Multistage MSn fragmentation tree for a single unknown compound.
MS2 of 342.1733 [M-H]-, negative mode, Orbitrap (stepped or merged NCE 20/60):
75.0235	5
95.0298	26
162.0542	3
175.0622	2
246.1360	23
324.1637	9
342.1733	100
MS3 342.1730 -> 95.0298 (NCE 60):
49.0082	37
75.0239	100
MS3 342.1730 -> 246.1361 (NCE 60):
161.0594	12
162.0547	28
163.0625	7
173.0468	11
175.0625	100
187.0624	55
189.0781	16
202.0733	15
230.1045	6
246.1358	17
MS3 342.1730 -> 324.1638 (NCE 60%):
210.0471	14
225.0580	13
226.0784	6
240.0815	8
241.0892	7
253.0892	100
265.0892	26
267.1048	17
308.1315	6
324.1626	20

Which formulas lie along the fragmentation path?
C18H21FN5O- -(C12H17N5O)-> C6H4F-
C18H21FN5O- -(C6H5F)-> C12H16N5O-
C18H21FN5O- -(H2O)-> C18H19FN5-
Q: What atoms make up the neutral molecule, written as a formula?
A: C18H22FN5O
Q: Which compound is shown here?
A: N-[4,6-dimethyl-2-(4-methylpiperazin-1-yl)pyrimidin-5-yl]-3-fluorobenzamide
Q: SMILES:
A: c1(N2CCN(C)CC2)nc(C)c(NC(=O)c2cccc(F)c2)c(C)n1
